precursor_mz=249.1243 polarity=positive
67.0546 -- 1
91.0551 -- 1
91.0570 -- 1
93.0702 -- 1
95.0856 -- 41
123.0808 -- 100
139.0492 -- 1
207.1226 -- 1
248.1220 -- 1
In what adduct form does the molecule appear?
[M+H-H2O]+
Elemental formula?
C13H18N2O4
Major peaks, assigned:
123.0808 C8H11O+, 95.0856 C7H11+
Loss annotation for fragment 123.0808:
C5H6N2O2
RDB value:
6
What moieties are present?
carboxylic acid; amide
Inferred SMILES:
C1CCC(NC(=O)c2cc(C)no2)C(C(=O)O)CC1
Instrument:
Bruker timsTOF Pro 2
Energy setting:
20 eV
Collision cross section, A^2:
158.1
